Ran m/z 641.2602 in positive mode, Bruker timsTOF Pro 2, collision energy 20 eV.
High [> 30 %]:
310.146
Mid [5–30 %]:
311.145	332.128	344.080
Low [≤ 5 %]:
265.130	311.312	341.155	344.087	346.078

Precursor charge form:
[2M+Na]+
Empirical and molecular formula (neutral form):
C19H19NO3
